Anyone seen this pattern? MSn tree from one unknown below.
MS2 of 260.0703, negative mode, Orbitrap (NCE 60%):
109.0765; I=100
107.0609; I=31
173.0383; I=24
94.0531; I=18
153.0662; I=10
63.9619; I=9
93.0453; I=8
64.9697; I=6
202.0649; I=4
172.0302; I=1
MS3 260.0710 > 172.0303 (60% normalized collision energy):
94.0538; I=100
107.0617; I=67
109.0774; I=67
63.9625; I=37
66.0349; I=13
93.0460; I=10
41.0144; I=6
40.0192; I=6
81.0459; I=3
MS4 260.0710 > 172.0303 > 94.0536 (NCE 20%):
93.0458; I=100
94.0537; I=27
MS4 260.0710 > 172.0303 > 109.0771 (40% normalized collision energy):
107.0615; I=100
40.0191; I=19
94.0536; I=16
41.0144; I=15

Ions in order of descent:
C9H14N3O4S- -(C3H6NO2)-> C6H8N2O2S- -(CH2O2S)-> C5H6N2-
Determine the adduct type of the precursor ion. [M-H]-
Formula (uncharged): C9H15N3O4S
Identify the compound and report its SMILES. Cc1nn(C)c(C)c1S(=O)(=O)N(C)CC(=O)O
